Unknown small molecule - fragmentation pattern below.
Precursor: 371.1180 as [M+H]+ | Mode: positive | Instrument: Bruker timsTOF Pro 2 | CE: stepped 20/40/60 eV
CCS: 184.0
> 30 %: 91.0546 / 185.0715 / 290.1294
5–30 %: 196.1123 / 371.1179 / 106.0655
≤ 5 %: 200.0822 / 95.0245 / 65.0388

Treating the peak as [M+H]+ leaves a neutral of 371.1180 - 1.0073 = 370.1107 Da.
Elemental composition C18H18N4O3S (+2.1 ppm, RDBE 12), picked from 124 formulas within 10 ppm.
Key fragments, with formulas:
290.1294 C18H16N3O+, loss of H3NO2S
200.0822 C11H10N3O+, loss of C7H9NO2S
185.0715 C11H9N2O+, loss of C7H10N2O2S
106.0655 C7H8N+, loss of C11H11N3O3S
91.0546 C7H7+, loss of C11H12N4O3S; benzyl/tropylium
ID: NS(=O)(=O)Cc1ccc(NC(=O)c2cnn(Cc3ccccc3)c2)cc1  FORMULA: C18H18N4O3S
